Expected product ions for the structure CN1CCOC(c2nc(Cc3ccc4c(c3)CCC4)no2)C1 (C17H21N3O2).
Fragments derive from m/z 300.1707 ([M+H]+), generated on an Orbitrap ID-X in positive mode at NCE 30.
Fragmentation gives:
strong (>30%): 131.085 [C10H11+]
medium (5-30%): 100.075 [C5H10NO+] 173.107 [C11H13N2+]
weak (<5%): 70.065 [C4H8N+] 300.171 [C17H22N3O2+]
